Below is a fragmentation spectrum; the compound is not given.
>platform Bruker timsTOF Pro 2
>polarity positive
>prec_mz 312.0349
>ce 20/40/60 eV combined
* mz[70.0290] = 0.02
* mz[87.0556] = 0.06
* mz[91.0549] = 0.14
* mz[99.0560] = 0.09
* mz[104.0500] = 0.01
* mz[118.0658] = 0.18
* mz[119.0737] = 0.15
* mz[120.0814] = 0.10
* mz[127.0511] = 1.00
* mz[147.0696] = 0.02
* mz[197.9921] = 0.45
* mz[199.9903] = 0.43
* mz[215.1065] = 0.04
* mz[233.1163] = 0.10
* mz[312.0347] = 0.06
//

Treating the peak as [M+H]+ leaves a neutral of 312.0349 - 1.0073 = 311.0276 Da.
The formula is C12H14BrN3O2 (+2.2 ppm, RDBE 7).
Fragment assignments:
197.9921 C8H9BrN+, loss of C4H6N2O2
127.0511 C5H7N2O2+, loss of C7H8BrN
119.0737 C8H9N+, loss of C4H6BrN2O2
118.0658 C8H8N+, loss of C4H7BrN2O2
91.0549 C7H7+, loss of C5H8BrN3O2
Substructure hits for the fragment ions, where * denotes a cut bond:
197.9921 *CNc1ccc(C)cc1Br
127.0511 *CC(=O)N1CCNC1=O
119.0737 *CNc1ccc(C)cc1*
118.0658 *CNc1ccc(C)cc1*
These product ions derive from Cc1ccc(NCC(=O)N2CCNC2=O)c(Br)c1, molecular formula C12H14BrN3O2.
